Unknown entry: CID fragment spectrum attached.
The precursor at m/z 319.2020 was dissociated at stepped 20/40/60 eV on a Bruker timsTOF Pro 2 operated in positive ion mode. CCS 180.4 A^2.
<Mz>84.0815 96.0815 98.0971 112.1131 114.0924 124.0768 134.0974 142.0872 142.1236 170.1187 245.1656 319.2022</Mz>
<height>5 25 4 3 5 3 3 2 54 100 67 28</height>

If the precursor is [M+H]+, then M = 319.2020 - 1.0073 = 318.1947 Da.
Candidates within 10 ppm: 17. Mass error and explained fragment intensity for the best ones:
C11H26N8OS -1.0 ppm, 75%
C18H26N2O3 +1.2 ppm, 100%
C12H27N6O2P +4.4 ppm, 100%
C11H23FN8O2 +6.0 ppm, 100%
Result: C18H26N2O3 (+1.2 ppm, RDBE 7). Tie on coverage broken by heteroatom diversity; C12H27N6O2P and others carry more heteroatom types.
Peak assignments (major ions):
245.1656 C15H21N2O+, loss of C3H6O2 (methyl acetate or propionic acid)
170.1187 C9H16NO2+, loss of C9H11NO
142.1236 C8H16NO+, loss of C10H11NO2
114.0924 C6H12NO+, loss of C12H15NO2
98.0971 C6H12N+, loss of C12H15NO3
96.0815 C6H10N+, loss of C12H17NO3
84.0815 C5H10N+, loss of C13H17NO3
The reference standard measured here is ethyl 1-{[(3,5-dimethylphenyl)carbamoyl]methyl}-2-methylpyrrolidine-2-carboxylate, C18H26N2O3, N(C(=O)CN1CCCC1(C)C(=O)OCC)c1cc(C)cc(C)c1.
